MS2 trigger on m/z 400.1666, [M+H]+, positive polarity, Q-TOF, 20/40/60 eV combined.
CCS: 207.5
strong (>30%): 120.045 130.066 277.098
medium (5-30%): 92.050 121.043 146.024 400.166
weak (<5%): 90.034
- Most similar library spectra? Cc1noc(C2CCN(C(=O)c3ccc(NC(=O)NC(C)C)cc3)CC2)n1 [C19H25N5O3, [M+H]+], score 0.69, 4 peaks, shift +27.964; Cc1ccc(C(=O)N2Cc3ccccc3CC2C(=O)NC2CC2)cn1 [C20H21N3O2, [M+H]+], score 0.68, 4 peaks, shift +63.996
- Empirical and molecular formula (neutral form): C24H21N3O3
- What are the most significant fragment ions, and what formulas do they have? 277.098 C17H13N2O2+, 130.066 C9H8N+, 120.045 C7H6NO+
- Annotation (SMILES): COc1ccccc1NC(=O)c1ccc(NC(=O)Cc2c[nH]c3ccccc23)cc1
- Compound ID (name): 4-[2-(1H-indol-3-yl)acetamido]-N-(2-methoxyphenyl)benzamide
